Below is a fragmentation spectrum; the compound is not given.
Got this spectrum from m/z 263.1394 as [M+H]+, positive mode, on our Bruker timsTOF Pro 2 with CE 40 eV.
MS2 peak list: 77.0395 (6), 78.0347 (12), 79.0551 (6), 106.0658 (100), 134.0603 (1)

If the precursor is [M+H]+, then M = 263.1394 - 1.0073 = 262.1321 Da.
Accurate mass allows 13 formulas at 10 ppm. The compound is C14H18N2O3 (+1.5 ppm, 7 rings plus double bonds).
Assigned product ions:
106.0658 C7H8N+, loss of C7H11NO3
79.0551 C6H7+, loss of C8H12N2O3
78.0347 C5H4N+, loss of C9H15NO3
77.0395 C6H5+, loss of C8H14N2O3
Output: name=rac-(3R,4R)-1-(3-ethylpyridine-2-carbonyl)-4-methylpyrrolidine-3-carboxylic acid; formula=C14H18N2O3; smiles=OC(=O)C1CN(C(=O)c2ncccc2CC)CC1C
